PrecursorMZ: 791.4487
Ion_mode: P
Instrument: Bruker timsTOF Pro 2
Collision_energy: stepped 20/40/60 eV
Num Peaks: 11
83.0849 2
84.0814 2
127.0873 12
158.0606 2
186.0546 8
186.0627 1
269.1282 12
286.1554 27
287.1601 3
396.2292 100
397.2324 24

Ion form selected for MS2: [2M+H]+
Determine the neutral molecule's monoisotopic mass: 395.2209
Give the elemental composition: C23H29N3O3
Fragment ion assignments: 396.2292 C23H30N3O3+; 286.1554 C16H20N3O2+; 269.1282 C16H17N2O2+
Diagnostic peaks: 84.0814 = tetrahydropyridinium (piperidine type)
Can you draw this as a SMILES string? Cc1nc(-c2ccccc2)oc1C(=O)N1CCC(NC(=O)CC2CCCC2)CC1
